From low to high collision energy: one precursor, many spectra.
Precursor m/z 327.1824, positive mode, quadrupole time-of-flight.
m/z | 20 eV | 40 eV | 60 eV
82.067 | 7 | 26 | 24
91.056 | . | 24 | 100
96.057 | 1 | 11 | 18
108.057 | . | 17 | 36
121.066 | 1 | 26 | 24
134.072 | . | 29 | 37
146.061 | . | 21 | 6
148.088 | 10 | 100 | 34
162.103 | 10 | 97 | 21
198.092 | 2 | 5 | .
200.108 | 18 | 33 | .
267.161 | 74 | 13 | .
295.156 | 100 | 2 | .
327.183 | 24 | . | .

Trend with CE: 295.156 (C17H19N4O+) dominant early, 91.056 (C7H7+) dominant late.
{"adduct": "[M+H]+", "formula": "C18H22N4O2", "smiles": "COC(C(=O)N1CCC(Nc2cccnn2)CC1)c1ccccc1"}
